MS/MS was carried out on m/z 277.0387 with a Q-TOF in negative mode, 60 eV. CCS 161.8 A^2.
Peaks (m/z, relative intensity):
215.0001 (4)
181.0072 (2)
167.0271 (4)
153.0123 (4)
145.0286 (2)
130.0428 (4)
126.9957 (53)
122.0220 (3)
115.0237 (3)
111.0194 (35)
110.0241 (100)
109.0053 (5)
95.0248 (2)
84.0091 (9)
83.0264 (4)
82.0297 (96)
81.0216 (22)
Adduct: [M-H]-
Formula: C13H11ClN2O3
Name: 6-chloro-N-(1,2-oxazol-4-yl)-3,4-dihydro-2H-1-benzopyran-3-carboxamide
Smiles: O=C(Nc1cnoc1)C1COc2ccc(Cl)cc2C1
